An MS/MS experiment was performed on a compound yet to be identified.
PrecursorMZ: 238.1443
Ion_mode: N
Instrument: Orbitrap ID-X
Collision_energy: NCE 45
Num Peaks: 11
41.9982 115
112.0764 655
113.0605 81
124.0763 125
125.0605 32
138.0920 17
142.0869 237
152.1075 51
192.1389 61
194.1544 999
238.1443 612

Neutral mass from [M-H]-: 238.1443 + 1.0073 = 239.1516 Da.
We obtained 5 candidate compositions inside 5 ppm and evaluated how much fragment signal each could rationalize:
C8H22ClN5O +1.2 ppm, 0%
C7H22N5O2P +1.9 ppm, 47%
C13H21NO3 -2.4 ppm, 100%
C6H18FN7O2 +4.1 ppm, 45%
C13H21NO3 is favoured by the fragmentation data (-2.4 ppm; RDBE 4).
Going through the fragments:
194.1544 C12H20NO-, loss of carbon dioxide (CO2)
192.1389 C12H18NO-, loss of formic acid (or H2O + CO) (CH2O2)
152.1075 C9H14NO-, loss of C4H6O2
142.0869 C7H12NO2-, loss of C6H8O
125.0605 C7H9O2-, loss of C6H11NO
124.0763 C7H10NO-, loss of C6H10O2
113.0605 C6H9O2-, loss of C7H11NO
112.0764 C6H10NO-, loss of C7H10O2
41.9982 CNO-, loss of C12H20O2; cyanate
Explained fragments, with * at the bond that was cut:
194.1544 *C1CCC(NC(=O)C2CCCC2)CC1
192.1389 *C1CCC(NC(=O)C2CCCC2)CC1
142.0869 *NC1CCC(C(=O)O)CC1
125.0605 *C1CCC(C(=O)O)CC1
Identity: 4-cyclopentaneamidocyclohexane-1-carboxylic acid, C13H21NO3, structure O=C(O)C1CCC(NC(=O)C2CCCC2)CC1.
